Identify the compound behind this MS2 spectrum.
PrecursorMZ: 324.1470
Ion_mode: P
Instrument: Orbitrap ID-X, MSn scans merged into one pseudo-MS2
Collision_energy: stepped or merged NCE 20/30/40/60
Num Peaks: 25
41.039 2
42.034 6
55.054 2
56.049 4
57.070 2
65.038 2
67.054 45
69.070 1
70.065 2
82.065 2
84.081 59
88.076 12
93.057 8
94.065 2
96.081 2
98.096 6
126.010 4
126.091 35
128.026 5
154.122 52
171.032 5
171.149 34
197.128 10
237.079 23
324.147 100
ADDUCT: [M+H]+
PRECURSOR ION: C16H23ClN3O2+
FORMULA: C16H22ClN3O2
RDBE: 7
GROUPS: tertiary amine; urea; benzene ring; morpholine; aryl chloride
SMILES: O=C(NCC1(N2CCOCC2)CCC1)Nc1ccccc1Cl
